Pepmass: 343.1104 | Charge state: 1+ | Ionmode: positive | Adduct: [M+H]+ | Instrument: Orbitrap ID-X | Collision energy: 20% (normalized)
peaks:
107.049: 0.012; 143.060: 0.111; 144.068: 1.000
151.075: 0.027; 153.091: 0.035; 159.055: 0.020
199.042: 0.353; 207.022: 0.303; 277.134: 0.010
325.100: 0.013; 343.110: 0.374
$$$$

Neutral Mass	342.1038
Fragments	207.022 C9H7N2O2S+; 199.042 C9H11O3S+; 144.068 C9H8N2+
Formula	C18H18N2O3S
Rdbe	11
Smiles	c1cc(C)cc(OCC)c1S(=O)(=O)Nc1cccc2cccnc12
